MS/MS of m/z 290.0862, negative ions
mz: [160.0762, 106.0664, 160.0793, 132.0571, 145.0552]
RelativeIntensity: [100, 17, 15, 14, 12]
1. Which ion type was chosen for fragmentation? [M-H]-
2. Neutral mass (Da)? 291.0929
3. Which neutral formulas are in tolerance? C13H11F2N5O (+1.1 ppm), C15H17NO3S (+1.9 ppm), C11H16F2N3O2P (-4.6 ppm), C10H18ClN5OS (+4.9 ppm); 30 CHNOPSFCl formulas within 10 ppm
4. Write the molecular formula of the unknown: C15H17NO3S
5. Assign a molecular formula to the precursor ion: C15H16NO3S-
6. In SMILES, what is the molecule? Cc1ccccc1NC(=O)C(C)S(=O)c1ccoc1C
7. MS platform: Bruker timsTOF Pro 2
8. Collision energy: 40 eV
9. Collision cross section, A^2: 163.8
